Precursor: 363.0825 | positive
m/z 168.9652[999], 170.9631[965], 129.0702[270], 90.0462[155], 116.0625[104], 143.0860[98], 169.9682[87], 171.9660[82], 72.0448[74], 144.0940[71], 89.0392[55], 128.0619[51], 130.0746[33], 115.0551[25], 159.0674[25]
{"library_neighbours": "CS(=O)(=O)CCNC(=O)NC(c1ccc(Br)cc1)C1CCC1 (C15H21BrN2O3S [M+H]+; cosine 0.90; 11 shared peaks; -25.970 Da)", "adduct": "[M+H]+", "formula": "C16H19BrN4O", "precursor_ion": "C16H20BrN4O+", "fragments": "168.9652 C7H6Br+, 144.0940 C11H12+, 143.0860 C11H11+, 129.0702 C10H9+, 128.0619 C10H8+, 72.0448 C3H6NO+", "groups": "amide, benzene ring, aryl bromide", "smiles": "O=C(CCn1cncn1)NCC1(c2ccc(Br)cc2)CCC1", "name": "N-{[1-(4-bromophenyl)cyclobutyl]methyl}-3-(1H-1,2,4-triazol-1-yl)propanamide", "instrument": "Bruker timsTOF Pro 2", "collision_energy": "60 eV", "ccs": "167.9"}
